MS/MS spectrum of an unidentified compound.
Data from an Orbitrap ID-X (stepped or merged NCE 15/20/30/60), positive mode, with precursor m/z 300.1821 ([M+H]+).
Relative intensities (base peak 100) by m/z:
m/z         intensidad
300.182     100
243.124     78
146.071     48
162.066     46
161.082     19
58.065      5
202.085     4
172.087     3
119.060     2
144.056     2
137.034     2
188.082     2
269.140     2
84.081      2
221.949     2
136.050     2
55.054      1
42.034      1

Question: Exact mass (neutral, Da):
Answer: 299.1746
Question: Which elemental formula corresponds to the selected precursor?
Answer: C16H22N5O+
Question: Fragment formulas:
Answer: 243.124 C13H15N4O+, 162.066 C8H8N3O+, 146.071 C8H8N3+
Question: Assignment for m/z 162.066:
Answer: C8H8N3O+
Question: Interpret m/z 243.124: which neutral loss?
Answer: C3H7N
Question: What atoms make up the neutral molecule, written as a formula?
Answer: C16H21N5O
Question: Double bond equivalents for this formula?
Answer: 9
Question: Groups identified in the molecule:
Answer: tertiary amine, aniline nitrogen, pyridine, piperazine
Question: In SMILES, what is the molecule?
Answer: CN1CCN(c2ccc(-c3noc(CC4CC4)n3)cn2)CC1
